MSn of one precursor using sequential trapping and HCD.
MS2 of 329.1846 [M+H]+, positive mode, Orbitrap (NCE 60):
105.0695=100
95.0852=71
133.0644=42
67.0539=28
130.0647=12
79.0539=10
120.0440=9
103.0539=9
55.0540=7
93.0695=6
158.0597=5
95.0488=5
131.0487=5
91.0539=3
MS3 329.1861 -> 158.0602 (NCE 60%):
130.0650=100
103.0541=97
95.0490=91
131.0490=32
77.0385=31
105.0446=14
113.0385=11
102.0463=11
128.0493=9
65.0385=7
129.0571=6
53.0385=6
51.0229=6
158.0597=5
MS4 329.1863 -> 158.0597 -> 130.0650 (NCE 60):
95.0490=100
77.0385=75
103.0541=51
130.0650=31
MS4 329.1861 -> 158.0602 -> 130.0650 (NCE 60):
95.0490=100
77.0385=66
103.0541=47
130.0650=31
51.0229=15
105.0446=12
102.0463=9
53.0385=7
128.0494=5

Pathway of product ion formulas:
C19H25N2O3+ -(C9H17NO2)-> C10H8NO+ -(CO)-> C9H8N+
C19H25N2O3+ -(C9H17NO2)-> C10H8NO+ -(CO)-> C9H8N+
Q: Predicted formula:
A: C19H24N2O3
Q: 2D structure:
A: COCCC1(c2nc(C3CCOc4ccccc43)no2)CCCC1
